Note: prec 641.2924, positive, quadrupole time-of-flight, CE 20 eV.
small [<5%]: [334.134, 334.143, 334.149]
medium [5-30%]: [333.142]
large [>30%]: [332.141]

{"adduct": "[2M+Na]+", "formula": "C15H23N3O2S"}
